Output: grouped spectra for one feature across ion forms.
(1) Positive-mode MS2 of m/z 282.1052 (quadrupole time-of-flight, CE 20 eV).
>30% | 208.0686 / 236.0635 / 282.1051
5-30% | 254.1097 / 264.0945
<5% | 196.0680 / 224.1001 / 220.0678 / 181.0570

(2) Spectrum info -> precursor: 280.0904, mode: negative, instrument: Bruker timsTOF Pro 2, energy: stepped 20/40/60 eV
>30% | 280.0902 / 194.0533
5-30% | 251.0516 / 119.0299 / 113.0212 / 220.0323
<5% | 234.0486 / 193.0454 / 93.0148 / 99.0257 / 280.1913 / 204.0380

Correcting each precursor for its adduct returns 281.0979 from 282.1052 as [M+H]+, 281.0977 from 280.0904 as [M-H]-.
Question: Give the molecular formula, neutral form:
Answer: C13H13F2N3O2
Question: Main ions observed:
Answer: from the [M-H]- precursor, 251.0516 C11H7F2N3O2-, 234.0486 C11H6F2N3O-, 220.0323 C10H4F2N3O-, 194.0533 C9H6F2N3-, 113.0212 C6H3F2-
Question: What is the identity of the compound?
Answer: N-[3-(2,3-difluorophenyl)-1H-pyrazol-5-yl]-2-ethoxyacetamide
Question: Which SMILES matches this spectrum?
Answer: CCOCC(=O)Nc1cc(-c2cccc(F)c2F)n[nH]1
